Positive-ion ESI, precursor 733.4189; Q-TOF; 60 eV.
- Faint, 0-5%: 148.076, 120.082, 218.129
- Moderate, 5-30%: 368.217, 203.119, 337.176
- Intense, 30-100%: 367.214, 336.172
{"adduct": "[2M+H]+", "neutral_mass": "366.2056", "formula": "C21H26N4O2", "smiles": "CNC(=O)c1ccc(CNC(=O)c2ccc(N3CCC(C)CC3)nc2)cc1"}
